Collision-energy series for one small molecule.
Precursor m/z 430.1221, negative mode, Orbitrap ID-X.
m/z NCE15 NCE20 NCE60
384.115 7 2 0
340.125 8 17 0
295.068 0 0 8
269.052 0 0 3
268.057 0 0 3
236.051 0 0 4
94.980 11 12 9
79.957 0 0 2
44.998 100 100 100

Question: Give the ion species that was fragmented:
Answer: [M+HCOO]-
Question: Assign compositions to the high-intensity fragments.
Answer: 44.998 CHO2-
Question: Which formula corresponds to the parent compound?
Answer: C20H17F2N3O3
Question: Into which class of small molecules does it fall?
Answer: Quinolines and derivatives / Phenylquinolines
Question: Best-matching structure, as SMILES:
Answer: O=C(O)c1cn(-c2ccc(F)cc2)c2cc(N3CCNCC3)c(F)cc2c1=O
Question: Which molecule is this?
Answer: Sarafloxacin
